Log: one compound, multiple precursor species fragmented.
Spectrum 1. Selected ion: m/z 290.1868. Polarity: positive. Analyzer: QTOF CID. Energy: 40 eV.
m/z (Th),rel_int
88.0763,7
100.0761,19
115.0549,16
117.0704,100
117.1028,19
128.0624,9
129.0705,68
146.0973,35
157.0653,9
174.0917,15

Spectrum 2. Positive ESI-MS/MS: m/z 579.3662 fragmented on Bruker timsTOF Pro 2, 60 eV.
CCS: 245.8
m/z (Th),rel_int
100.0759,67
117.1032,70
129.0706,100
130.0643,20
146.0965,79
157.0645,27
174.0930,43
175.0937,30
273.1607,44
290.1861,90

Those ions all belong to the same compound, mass 289.1795 from 290.1868 as [M+H]+; 289.1795 from 579.3662 as [2M+H]+.
MolecularFormula: C16H23N3O2. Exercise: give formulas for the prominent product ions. from the [M+H]+ precursor, 146.0973 C10H12N+; 129.0705 C10H9+; 117.1028 C5H13N2O+; 117.0704 C9H9+; 100.0761 C5H10NO+. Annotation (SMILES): N1(C(=O)Cc2cccc3c2CCNC3)CCOC(CN)C1.
